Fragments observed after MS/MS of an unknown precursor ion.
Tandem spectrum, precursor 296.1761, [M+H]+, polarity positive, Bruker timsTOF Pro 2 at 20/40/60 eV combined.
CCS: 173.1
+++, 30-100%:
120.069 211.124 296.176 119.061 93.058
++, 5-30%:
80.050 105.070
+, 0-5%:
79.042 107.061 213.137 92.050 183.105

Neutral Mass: 295.1685
Fragments: 211.124 C14H15N2+, 120.069 C7H8N2+, 119.061 C7H7N2+, 107.061 C6H7N2+, 105.070 C8H9+, 93.058 C6H7N+, 80.050 C5H6N+, 79.042 C5H5N+
Formula: C18H21N3O
Smiles: C(Cc1ccccc1)N(Cc1ccncc1)C(=O)NCC=C
Name: 1-(2-phenylethyl)-3-(prop-2-en-1-yl)-1-[(pyridin-4-yl)methyl]urea
